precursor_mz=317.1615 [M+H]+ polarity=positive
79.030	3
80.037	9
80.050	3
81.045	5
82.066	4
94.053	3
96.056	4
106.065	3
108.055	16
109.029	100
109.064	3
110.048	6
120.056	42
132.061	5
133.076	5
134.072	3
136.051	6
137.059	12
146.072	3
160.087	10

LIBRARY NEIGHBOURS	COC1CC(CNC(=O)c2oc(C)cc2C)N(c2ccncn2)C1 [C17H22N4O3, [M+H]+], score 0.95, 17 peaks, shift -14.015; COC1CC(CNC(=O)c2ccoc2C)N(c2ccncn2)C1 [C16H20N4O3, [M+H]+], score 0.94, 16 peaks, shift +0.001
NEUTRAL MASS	316.1535
FORMULA	C16H20N4O3
SMILES	COC1CC(CNC(=O)c2cocc2C)N(c2ccncn2)C1
INSTRUMENT	Bruker timsTOF Pro 2
COLLISION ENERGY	60 eV
CCS	175.9
